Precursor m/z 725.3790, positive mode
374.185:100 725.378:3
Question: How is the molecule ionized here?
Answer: [2M+Na]+
Question: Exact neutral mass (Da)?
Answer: 351.1947
Question: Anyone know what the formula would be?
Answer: C21H25N3O2
Question: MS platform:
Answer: Bruker timsTOF Pro 2
Question: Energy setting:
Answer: 20 eV
Question: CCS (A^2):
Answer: 280.4
